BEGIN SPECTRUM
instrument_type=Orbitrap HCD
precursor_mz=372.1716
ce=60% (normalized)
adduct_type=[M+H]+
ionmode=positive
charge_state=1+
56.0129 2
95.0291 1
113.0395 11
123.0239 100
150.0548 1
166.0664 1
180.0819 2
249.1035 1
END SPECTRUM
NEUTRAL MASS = 371.1645
CANDIDATE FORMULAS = C12H23F6N3O3 (-0.1 ppm), C20H22FN3O3 (-0.5 ppm), C16H21N9S (+0.7 ppm); 38 CHNOPSFCl formulas within 5 ppm
FORMULA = C20H22FN3O3
FRAGMENTS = 123.0239 C7H4FO+
GROUPS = amide; methoxy; urea; benzene ring; aryl fluoride
SMILES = COc1ccccc1NC(=O)N1CCCN(C(=O)c2cccc(F)c2)CC1
